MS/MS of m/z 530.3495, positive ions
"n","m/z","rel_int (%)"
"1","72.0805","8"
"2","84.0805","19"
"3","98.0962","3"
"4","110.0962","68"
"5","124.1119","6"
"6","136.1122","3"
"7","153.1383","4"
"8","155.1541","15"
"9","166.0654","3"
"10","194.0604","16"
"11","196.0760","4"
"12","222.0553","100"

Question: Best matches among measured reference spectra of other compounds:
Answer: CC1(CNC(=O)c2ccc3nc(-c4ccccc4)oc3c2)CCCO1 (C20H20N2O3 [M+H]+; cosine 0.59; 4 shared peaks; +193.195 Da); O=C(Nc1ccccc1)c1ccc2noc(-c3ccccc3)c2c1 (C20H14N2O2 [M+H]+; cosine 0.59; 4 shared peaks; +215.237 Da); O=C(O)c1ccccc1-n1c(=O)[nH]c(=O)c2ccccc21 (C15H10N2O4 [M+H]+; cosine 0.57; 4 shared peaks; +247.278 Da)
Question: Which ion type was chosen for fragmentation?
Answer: [M+H]+
Question: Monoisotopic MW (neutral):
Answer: 529.3417
Question: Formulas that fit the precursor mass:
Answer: C32H43N5O2 (+1.0 ppm), C28H48FNO7 (+1.4 ppm), C32H51NOS2 (+1.9 ppm), C20H47N7O9 (-2.5 ppm); 52 CHNOPSFCl formulas within 5 ppm
Question: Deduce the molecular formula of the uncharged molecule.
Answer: C32H43N5O2
Question: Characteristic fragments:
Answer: 84.0805 = tetrahydropyridinium (piperidine type)
Question: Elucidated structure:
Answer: O=C(c1ccc(C(=O)N2CCC(N3CCCC3)CC2)c(Nc2ccccc2)c1)N1CCC(N2CCCC2)CC1
Question: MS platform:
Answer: Orbitrap ID-X
Question: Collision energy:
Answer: NCE 60
